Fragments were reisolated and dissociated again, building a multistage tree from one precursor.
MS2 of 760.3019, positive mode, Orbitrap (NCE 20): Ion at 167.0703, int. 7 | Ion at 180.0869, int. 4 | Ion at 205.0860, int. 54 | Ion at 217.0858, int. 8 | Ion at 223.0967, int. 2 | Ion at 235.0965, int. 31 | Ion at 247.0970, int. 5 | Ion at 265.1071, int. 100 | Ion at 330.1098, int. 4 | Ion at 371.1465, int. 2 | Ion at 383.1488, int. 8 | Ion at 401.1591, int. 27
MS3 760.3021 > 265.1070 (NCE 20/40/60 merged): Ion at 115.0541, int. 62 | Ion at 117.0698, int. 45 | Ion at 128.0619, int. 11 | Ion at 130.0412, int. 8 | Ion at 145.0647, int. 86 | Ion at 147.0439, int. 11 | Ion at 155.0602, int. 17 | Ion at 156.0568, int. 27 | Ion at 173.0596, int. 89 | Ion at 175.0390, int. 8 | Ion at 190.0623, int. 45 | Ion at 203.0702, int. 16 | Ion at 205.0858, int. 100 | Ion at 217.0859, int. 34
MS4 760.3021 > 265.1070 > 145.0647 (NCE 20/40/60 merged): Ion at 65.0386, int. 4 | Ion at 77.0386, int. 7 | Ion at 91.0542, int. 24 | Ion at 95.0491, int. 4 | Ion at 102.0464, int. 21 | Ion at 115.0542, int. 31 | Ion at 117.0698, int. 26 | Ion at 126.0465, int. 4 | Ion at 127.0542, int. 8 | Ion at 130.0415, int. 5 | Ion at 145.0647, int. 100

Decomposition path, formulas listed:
C34H50NO18+ -(C20H33NO13)-> C14H17O5+ -(C4H8O4)-> C10H9O+
{"adduct": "[M+NH4]+", "formula": "C34H46O18", "np_class": "Shikimates and Phenylpropanoids / Lignans", "name": "Liriodendrin", "smiles": "COc1cc(C2OCC3C(c4cc(OC)c(OC5OC(CO)C(O)C(O)C5O)c(OC)c4)OCC23)cc(OC)c1OC1OC(CO)C(O)C(O)C1O"}
